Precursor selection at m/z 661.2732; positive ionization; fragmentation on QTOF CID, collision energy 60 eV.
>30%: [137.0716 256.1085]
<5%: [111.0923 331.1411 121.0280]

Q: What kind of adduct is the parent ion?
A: [2M+H]+
Q: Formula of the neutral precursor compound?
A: C16H18N4O4
Q: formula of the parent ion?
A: C32H37N8O8+
Q: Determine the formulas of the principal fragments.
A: 256.1085 C14H14N3O2+; 137.0716 C7H9N2O+
Q: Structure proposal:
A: Cc1nn(C)c(C)c1C(=O)Nc1ccc(C(=O)NCC(=O)O)cc1
